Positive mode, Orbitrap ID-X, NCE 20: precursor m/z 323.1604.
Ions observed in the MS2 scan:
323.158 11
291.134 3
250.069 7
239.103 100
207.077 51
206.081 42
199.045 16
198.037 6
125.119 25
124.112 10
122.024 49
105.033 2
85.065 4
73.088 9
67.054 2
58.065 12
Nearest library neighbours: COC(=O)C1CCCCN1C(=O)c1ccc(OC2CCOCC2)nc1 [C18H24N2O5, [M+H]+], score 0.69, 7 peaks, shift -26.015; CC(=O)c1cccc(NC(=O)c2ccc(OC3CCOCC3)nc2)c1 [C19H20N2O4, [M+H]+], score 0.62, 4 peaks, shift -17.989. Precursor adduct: [M+H]+. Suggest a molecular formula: C16H22N2O5. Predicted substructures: ester; amide; methoxy; pyridine. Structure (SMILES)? COC(=O)CCCNC(=O)c1ccnc(OC2CCOCC2)c1.
